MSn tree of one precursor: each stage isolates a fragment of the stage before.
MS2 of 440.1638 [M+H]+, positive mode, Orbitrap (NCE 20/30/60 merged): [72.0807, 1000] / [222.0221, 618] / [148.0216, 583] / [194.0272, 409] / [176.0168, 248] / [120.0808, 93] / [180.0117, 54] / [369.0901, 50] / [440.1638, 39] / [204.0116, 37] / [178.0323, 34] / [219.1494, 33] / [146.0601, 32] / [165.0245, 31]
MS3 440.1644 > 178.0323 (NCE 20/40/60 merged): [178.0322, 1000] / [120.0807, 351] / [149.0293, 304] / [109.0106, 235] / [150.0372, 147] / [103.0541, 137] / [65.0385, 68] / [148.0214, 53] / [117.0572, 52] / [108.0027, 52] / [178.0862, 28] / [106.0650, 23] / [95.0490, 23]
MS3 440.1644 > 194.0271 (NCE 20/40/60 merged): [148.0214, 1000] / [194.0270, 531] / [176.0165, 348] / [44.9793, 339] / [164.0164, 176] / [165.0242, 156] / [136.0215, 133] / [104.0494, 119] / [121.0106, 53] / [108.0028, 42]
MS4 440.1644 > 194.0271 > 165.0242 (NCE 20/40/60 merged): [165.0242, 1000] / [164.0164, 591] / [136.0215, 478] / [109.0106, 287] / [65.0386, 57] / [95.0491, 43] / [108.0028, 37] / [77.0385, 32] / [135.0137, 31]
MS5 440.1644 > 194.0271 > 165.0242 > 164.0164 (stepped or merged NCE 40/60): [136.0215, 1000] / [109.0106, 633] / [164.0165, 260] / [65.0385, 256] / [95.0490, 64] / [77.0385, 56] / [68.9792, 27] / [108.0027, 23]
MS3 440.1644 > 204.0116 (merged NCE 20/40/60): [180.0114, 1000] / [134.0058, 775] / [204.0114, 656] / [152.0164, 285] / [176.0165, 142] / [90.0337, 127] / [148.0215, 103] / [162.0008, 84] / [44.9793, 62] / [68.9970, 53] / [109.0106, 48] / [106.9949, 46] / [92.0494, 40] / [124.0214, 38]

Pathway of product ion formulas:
C23H26N3O4S+ -(C14H18N2O3)-> C9H8NOS+
C23H26N3O4S+ -(C14H18N2O2)-> C9H8NO2S+ -(CHO)-> C8H7NOS+ -(H)-> C8H6NOS+
C23H26N3O4S+ -(C13H20N2O2)-> C10H6NO2S+
{"formula": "C23H25N3O4S", "smiles": "O=C(NC(Cc1ccccc1)C(=O)N1CCCC1)C(O)C(O)c1nc2ccccc2s1"}
